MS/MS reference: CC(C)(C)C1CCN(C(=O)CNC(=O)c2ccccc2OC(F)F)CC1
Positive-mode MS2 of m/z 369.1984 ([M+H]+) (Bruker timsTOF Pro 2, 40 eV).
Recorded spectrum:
```
1) 171.026 -> I=100 (C8H5F2O2+)
2) 142.160 -> I=71 (C9H20N+)
3) 123.025 -> I=11 (C7H4FO+)
4) 140.144 -> I=10 (C9H18N+)
5) 154.159 -> I=4 (C10H20N+)
6) 95.030 -> I=4 (C6H4F+)
7) 200.052 -> I=3 (C9H8F2NO2+)
```
CCS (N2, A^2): 190.3
